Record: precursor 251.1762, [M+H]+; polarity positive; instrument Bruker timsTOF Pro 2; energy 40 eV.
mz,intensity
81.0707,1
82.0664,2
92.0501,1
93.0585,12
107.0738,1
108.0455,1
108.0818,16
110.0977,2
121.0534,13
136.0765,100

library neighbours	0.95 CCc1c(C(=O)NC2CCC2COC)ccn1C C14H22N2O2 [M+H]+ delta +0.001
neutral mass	250.1681
formula	C14H22N2O2
fragments	136.0765 C8H10NO+, 121.0534 C7H7NO+, 108.0818 C7H10N+, 93.0585 C6H7N+
groups	amide; alcohol
smiles	C1(CNC(=O)c2ccn(C)c2CC)CCCC1O
